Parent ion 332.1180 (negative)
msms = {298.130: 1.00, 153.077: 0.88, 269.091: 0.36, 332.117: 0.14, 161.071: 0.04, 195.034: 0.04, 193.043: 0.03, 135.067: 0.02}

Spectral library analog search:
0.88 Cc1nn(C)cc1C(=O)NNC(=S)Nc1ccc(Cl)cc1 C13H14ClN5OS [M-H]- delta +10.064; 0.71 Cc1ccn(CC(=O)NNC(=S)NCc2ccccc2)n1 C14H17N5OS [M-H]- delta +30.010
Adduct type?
[M-H]-
Molecular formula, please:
C15H19N5O2S
SMILES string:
CCOc1ccc(NC(=S)NNC(=O)c2cc(C)n(C)n2)cc1
Instrument:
Orbitrap ID-X
Which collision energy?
NCE 20
